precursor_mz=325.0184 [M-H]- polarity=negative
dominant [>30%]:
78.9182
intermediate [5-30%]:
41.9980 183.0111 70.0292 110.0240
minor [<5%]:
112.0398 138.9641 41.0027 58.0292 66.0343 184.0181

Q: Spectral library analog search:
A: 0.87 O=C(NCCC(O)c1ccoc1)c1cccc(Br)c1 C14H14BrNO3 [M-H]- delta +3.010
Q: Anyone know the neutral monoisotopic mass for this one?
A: 326.0266
Q: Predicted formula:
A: C13H15BrN2O3
Q: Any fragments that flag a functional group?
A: 78.9182 = bromide, 41.9980 = cyanate
Q: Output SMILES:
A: COc1cc(Br)cc(CNC(=O)C2CC2C(N)=O)c1
Q: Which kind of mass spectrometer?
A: Orbitrap ID-X
Q: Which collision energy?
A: NCE 60%
